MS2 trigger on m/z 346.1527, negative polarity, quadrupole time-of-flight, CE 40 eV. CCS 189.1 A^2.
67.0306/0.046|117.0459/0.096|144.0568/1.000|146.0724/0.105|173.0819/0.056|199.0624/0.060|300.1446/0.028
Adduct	[M+HCOO]-
Formula	C15H19N5O2
Fragments	146.0724 C8H8N3-; 144.0568 C8H6N3-; 117.0459 C7H5N2-
Smiles	O=C(NCc1ccnc(-n2cccn2)c1)NCC1CCOC1
